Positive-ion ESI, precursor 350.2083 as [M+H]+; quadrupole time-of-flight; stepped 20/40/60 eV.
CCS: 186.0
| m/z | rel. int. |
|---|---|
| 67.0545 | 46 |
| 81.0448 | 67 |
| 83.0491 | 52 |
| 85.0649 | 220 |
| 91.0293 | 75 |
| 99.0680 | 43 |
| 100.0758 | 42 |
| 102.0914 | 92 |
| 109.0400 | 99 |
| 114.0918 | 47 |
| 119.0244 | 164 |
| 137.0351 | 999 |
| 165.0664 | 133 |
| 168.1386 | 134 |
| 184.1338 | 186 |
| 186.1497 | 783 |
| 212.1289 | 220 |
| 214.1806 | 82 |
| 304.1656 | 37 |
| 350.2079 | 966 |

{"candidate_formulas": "C18H27N3O4 (+2.5 ppm), C9H26F3N9S (+7.5 ppm), C14H29FN5O2P (-9.4 ppm); 29 CHNOPSFCl formulas within 10 ppm", "formula": "C18H27N3O4", "fragments": "212.1289 C11H18NO3+, 186.1497 C10H20NO2+, 184.1338 C10H18NO2+, 137.0351 C6H5N2O2+, 85.0649 C5H9O+", "smiles": "CCOc1ncccc1NC(=O)N(CC1CCCO1)CC1CCCO1"}
